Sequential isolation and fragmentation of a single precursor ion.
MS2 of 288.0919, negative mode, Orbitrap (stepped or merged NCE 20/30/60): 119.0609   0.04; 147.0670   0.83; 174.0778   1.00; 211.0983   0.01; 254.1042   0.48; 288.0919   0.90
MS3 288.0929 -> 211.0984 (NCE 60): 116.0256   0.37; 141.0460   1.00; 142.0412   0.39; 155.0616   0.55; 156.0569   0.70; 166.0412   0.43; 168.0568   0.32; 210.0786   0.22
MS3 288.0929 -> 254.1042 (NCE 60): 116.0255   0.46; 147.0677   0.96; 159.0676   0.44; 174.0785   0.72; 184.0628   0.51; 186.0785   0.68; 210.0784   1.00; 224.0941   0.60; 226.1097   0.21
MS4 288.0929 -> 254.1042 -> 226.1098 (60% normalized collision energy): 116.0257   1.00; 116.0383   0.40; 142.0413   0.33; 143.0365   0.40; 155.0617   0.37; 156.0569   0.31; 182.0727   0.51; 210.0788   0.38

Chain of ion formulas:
C13H14N5OS- -(H2S)-> C13H12N5O- -(CO)-> C12H12N5-
Question: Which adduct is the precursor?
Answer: [M-H]-
Question: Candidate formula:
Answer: C13H15N5OS
Question: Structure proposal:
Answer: c1cnc(NC(=O)CC2CSC2)cc1-c1n[nH]c(C)n1
